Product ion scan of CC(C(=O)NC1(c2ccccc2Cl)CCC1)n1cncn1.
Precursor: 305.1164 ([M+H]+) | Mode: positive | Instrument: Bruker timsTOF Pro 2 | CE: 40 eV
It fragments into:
strong (>30%): 129.0704 [C10H9+] 130.0782 [C10H10+] 165.0473 [C10H10Cl+]
medium (5-30%): 70.0405 [C2H4N3+] 125.0156 [C7H6Cl+]
Collision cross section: 171.7
